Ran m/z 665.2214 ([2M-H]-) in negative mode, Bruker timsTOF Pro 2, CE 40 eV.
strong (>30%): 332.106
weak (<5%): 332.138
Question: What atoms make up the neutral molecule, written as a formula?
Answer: C16H19N3O3S
Question: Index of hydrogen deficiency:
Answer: 9
